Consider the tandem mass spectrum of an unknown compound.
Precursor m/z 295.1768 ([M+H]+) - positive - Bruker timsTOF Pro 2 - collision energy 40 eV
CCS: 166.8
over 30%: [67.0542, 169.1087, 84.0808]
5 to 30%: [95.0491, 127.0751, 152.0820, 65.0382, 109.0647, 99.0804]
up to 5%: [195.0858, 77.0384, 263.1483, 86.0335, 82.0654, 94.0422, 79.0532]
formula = C14H22N4O3
smiles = COC1CCC(C(=O)N2CCC(n3cn[nH]c3=O)CC2)C1
name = 4-[1-(3-methoxycyclopentanecarbonyl)piperidin-4-yl]-4,5-dihydro-1H-1,2,4-triazol-5-one
